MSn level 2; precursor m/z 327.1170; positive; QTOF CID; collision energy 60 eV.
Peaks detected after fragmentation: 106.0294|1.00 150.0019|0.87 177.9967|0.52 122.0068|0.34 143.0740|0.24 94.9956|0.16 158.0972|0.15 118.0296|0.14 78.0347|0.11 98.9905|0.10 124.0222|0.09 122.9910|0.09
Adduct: [M+H]+. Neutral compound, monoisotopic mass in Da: 326.1089. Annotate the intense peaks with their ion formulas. 177.9967 C8H4NO2S+, 158.0972 C11H12N+, 150.0019 C7H4NOS+, 143.0740 C10H9N+, 124.0222 C6H6NS+, 122.0068 C6H4NS+. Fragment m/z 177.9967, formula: C8H4NO2S+. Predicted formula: C18H18N2O2S. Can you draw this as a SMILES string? CCc1cccc(CC)c1NC(=O)c1csc(-c2ccoc2)n1.
